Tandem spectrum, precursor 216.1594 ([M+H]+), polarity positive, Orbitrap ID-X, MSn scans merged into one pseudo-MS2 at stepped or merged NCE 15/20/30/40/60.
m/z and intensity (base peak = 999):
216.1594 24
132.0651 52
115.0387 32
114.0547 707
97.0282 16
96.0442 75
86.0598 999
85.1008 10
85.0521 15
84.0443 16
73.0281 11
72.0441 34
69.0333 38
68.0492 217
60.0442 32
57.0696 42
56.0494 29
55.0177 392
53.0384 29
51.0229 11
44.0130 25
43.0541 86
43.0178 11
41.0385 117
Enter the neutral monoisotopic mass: 215.1521
Proposed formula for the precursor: C11H22NO3+
Assign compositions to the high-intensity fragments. 132.0651 C5H10NO3+, 114.0547 C5H8NO2+, 96.0442 C5H6NO+, 86.0598 C4H8NO+, 68.0492 C4H6N+, 55.0177 C3H3O+, 43.0541 C3H7+, 41.0385 C3H5+
Any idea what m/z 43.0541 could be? C3H7+
Which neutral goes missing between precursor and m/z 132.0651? C6H12
Hallmark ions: 57.0696 = butyl cation
Assigned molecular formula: C11H21NO3
Index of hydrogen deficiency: 2
Chemotaxonomic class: Amino acids, peptides, and analogues
Which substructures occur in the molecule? ester; ketone; primary amine
Deduced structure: CCCCCCOC(=O)CCC(=O)CN
Record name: Hexaminolevulinate
